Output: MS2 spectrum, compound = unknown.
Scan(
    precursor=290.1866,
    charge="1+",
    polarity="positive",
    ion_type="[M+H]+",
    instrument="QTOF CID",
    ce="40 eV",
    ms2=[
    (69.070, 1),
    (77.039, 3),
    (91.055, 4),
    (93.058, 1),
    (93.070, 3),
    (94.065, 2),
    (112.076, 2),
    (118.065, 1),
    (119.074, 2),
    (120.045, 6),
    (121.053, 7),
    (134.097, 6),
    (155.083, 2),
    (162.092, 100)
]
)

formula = C16H23N3O2
smiles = Cc1cc(C(=O)N2CCC(CC(N)=O)C2)c(C)n1C1CC1
